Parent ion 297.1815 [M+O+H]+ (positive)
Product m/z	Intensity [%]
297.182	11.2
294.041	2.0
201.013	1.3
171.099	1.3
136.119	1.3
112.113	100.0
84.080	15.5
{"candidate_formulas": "C15H24N2O3 (+2.2 ppm), C13H26F2N2S (+3.0 ppm), C15H27ClF2 (+8.5 ppm); 13 CHNOPSFCl formulas within 10 ppm", "formula": "C15H24N2O3", "rdbe": "5", "smiles": "CCN1CCCC1CN(C)C(=O)C1(C(=O)O)CC=CC1", "instrument": "Bruker timsTOF Pro 2", "collision_energy": "40 eV", "ccs": "164.8"}
